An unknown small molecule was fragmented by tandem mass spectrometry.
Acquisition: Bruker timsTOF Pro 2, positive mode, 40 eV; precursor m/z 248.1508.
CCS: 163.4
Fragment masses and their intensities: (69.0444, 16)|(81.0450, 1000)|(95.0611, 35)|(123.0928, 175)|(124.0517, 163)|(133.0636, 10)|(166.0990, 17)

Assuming [M+H]+, what neutral mass results? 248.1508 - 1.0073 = 247.1435 Da.
Considering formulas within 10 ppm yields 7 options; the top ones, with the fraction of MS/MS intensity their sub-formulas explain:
C12H17N5O +0.9 ppm, 100%
C9H18FN5O2 -3.8 ppm, 99%
C10H22N3O2P -5.8 ppm, 99%
C11H22ClN3O -6.5 ppm, 14%
Coverage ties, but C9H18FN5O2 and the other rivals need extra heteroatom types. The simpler C12H17N5O is right (+0.9 ppm; RDBE 7).
Consistent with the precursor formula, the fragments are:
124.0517 C5H6N3O+, loss of C7H12N2
123.0928 C7H11N2+, loss of C5H7N3O
95.0611 C5H7N2+, loss of C7H11N3O
81.0450 C4H5N2+, loss of C8H13N3O
Here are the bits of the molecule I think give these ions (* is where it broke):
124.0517 *Nc1nc(C2CC2)no1
123.0928 *Cc1cnn(CCC)c1
Confirmed: CCCn1cc(CNc2nc(C3CC3)no2)cn1 (C12H17N5O).
